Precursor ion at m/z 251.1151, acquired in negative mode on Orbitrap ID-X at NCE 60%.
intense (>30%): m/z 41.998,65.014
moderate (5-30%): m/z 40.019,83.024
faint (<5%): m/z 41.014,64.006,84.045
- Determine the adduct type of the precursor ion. [M-H]-
- What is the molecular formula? C11H16N4O3
- What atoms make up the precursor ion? C11H15N4O3-
- Are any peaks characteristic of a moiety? 41.998 = cyanate
- List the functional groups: amide; lactam
- Identify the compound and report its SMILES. O=C1CC(C(=O)NCCCN2CCCC2=O)=NN1
